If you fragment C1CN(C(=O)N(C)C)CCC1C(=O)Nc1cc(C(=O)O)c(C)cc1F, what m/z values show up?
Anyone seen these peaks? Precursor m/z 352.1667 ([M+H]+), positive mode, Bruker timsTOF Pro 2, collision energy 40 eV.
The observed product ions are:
30-100% at m/z 72.0450 [C3H6NO+]; 84.0814 [C5H10N+]; 110.0605 [C6H8NO+]; 112.0762 [C6H10NO+]; 150.0355 [C8H5FNO+]; 168.0461 [C8H7FNO2+]; 196.0409 [C9H7FNO3+]; 264.1038 [C14H15FNO3+].
5-30% at m/z 67.0549 [C5H7+]; 94.0658; 124.0563 [C7H7FN+]; 152.0509 [C8H7FNO+]; 155.1183 [C8H15N2O+]; 178.0300 [C9H5FNO2+]; 220.0774 [C12H11FNO2+]; 246.0926 [C14H13FNO2+].
Ion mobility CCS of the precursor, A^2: 183.7
